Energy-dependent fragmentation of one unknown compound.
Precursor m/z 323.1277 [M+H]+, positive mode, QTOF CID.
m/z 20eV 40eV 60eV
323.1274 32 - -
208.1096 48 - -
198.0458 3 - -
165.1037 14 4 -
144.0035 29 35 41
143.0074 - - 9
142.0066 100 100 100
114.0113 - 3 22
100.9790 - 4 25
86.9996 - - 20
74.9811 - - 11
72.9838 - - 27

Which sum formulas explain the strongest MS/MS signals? 142.0066 C6H5ClNO+, 114.0113 C5H5ClN+. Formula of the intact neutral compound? C15H19ClN4O2. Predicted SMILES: Cc1nnc(CC2CCC(NC(=O)c3cc(Cl)cn3C)C2)o1.
